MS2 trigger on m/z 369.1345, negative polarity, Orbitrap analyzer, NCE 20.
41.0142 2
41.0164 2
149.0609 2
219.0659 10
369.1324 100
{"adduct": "[M-H]-", "formula": "C21H22O6", "fragments": "219.0659 C12H11O4-", "np_class": "Shikimates and Phenylpropanoids / Flavonoids", "smiles": "COc1cc(C2CC(=O)c3c(cc(O)c(CC=C(C)C)c3O)O2)ccc1O", "name": "5,7-dihydroxy-2-(4-hydroxy-3-methoxyphenyl)-6-(3-methylbut-2-enyl)-2,3-dihydrochromen-4-one", "reported_from": "Paulownia tomentosa"}
